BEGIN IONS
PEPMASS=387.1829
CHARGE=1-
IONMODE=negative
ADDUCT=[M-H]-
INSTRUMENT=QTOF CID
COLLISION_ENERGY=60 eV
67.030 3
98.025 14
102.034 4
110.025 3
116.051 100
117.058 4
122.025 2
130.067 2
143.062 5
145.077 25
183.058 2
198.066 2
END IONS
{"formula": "C23H24N4O2", "smiles": "O=C(NCc1ccccc1-n1cccn1)C1CC(=O)N(CCc2ccccc2)C1", "name": "5-oxo-1-(2-phenylethyl)-N-{[2-(1H-pyrazol-1-yl)phenyl]methyl}pyrrolidine-3-carboxamide"}
